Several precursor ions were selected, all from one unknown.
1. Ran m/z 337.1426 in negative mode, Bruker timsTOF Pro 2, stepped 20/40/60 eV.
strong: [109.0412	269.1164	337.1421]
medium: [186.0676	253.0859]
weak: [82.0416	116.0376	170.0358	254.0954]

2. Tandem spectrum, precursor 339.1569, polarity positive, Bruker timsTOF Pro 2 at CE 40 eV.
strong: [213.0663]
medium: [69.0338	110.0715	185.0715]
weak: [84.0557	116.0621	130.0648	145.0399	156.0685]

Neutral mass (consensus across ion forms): 338.1499 from 337.1426 as [M-H]-; 338.1496 from 339.1569 as [M+H]+
Formula	C17H18N6O2
Fragments	from the [M-H]- precursor, 269.1164 C13H13N6O-; 254.0954 C14H12N3O2-; 253.0859 C12H9N6O-; 186.0676 C10H8N3O-; 109.0412 C5H5N2O-
Smiles	CC(NC(=O)c1cccc(-c2noc(C3CC3)n2)c1)c1ncnn1C
Name	3-(5-cyclopropyl-1,2,4-oxadiazol-3-yl)-N-[1-(1-methyl-1H-1,2,4-triazol-5-yl)ethyl]benzamide
